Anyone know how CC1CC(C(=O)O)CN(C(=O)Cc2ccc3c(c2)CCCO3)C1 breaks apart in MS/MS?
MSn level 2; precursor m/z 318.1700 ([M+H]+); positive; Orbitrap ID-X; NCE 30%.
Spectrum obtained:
masses = [144.101, 147.080, 126.091, 98.096, 318.169, 272.164, 300.159]
heights = [1.000, 0.593, 0.359, 0.215, 0.101, 0.093, 0.055]
label = ["C7H14NO2+", "C10H11O+", "C7H12NO+", "C6H12N+", "C18H24NO4+", "C17H22NO2+", "C18H22NO3+"]
